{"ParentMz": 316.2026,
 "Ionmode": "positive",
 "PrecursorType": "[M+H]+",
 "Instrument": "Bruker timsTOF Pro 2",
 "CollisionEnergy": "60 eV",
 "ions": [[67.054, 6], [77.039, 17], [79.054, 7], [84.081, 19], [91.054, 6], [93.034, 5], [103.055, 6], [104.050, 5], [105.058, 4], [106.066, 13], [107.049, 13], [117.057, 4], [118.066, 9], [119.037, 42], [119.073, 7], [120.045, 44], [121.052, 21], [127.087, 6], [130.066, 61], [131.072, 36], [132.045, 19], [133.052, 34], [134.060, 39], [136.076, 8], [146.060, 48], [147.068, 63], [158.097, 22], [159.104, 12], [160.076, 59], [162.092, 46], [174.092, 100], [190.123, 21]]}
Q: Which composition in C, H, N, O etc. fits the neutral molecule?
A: C18H25N3O2
Q: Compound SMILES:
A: C1CC(NC(=O)NC2CC=CC2)CN(c2ccccc2OC)C1
